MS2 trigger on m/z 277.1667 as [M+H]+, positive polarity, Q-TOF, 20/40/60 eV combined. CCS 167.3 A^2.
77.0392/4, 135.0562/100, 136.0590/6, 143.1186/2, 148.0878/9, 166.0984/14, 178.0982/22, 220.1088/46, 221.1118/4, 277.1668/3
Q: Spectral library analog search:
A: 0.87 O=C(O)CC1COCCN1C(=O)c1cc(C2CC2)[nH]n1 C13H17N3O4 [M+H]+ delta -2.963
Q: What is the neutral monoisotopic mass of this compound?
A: 276.1586
Q: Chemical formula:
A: C14H20N4O2
Q: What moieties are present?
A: amide; pyrazole
Q: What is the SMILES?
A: CN(CCC(=O)NC1CC1)C(=O)c1n[nH]c2c1CCC2
